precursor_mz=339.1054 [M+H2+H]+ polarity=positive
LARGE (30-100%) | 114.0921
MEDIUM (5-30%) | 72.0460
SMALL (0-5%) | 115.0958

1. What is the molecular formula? C16H21BrN2O
2. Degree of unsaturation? 7
3. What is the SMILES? CNCC1CCN(C(=O)C2CC2c2ccc(Br)cc2)C1
4. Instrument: Bruker timsTOF Pro 2
5. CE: 40 eV
6. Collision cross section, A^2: 182.4
